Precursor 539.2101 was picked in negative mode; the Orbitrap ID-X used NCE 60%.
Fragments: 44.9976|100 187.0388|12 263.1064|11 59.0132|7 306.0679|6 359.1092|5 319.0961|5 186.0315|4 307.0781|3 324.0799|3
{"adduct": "[M+HCOO]-", "formula": "C26H32F2O7", "smiles": "CC(=O)OCC(=O)C12OC(C)(C)OC1CC1C3CC(F)C4=CC(=O)C=CC4(C)C3(F)C(O)CC12C", "name": "fluocinonide"}
